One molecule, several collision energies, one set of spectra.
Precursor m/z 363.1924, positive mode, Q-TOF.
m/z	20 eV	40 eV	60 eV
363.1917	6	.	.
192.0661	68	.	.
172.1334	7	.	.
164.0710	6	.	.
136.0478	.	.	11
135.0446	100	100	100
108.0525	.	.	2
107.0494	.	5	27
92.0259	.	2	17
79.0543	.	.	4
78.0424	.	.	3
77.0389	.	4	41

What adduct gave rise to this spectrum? [M+H]+. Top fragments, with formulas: 192.0661 C10H10NO3+; 135.0446 C8H7O2+; 107.0494 C7H7O+; 92.0259 C6H4O+; 77.0389 C6H5+. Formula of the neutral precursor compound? C19H26N2O5. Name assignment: [(2-methylcyclohexyl)carbamoyl]methyl 2-[(4-methoxyphenyl)formamido]acetate. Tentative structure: COc1ccc(C(=O)NCC(=O)OCC(=O)NC2CCCCC2C)cc1.
